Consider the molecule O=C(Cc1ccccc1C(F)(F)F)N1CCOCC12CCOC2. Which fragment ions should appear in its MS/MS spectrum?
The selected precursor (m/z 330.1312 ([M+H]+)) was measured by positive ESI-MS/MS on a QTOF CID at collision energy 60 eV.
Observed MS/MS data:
{"m_z": [83.0496,109.0451,115.0549,116.0499,119.0299,126.0921,136.0564,139.0357,142.0658,159.0419,162.0716], "RelativeIntensity": [4,43,2,5,6,3,2,14,2,100,6], "annotation": ["C5H7O+","C7H6F+","","C8H6N+","","C7H12NO+","","C8H5F2+","","C8H6F3+",""]}
